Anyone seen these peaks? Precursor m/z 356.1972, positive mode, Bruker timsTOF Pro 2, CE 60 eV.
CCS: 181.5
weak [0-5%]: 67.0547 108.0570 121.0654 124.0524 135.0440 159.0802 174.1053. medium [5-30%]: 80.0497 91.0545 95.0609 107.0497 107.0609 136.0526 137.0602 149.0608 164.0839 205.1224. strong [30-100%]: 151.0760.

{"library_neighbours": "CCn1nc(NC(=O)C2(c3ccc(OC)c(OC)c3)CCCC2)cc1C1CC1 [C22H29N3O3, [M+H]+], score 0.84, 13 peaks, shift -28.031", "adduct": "[M+H]+", "candidate_formulas": "C20H25N3O3 (+0.9 ppm), C17H32ClF2NS (-3.6 ppm), C13H30N3O6P (+7.6 ppm); 44 CHNOPSFCl formulas within 10 ppm", "formula": "C20H25N3O3", "rdbe": "10", "smiles": "COc1ccc(C2(C(=O)N3CCc4[nH]ncc4C3)CCCC2)cc1OC"}
